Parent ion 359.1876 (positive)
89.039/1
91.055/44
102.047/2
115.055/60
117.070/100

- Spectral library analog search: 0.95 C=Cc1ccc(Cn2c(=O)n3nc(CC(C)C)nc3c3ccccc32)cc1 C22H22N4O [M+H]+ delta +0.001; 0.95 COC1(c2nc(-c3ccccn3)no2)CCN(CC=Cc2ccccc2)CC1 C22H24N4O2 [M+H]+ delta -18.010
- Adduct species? [M+H]+
- What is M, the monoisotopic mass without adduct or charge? 358.1794
- Assigned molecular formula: C22H22N4O
- Give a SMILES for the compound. C=Cc1ccc(Cn2c(=O)n3nc(CCCC)nc3c3ccccc32)cc1
- MS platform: Bruker timsTOF Pro 2
- Which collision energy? 60 eV
- Collision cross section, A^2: 194.1
